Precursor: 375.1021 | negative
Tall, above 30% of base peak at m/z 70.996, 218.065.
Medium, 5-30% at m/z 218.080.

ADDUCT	[M-H]-
CANDIDATE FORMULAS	C18H20N2O5S (+0.2 ppm), C10H19ClF2N6O5 (+5.4 ppm), C15H21ClF4O4 (+7.8 ppm), C13H18ClFN6O4 (+8.4 ppm), C19H18F2N2O2S (+9.8 ppm); 136 CHNOPSFCl formulas within 10 ppm
FORMULA	C18H20N2O5S
SMILES	CCOc1ccc(-c2nc(C)c(C(=O)N3CCOC(C(=O)O)C3)s2)cc1
INSTRUMENT	Bruker timsTOF Pro 2
COLLISION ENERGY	40 eV
CCS	203.8
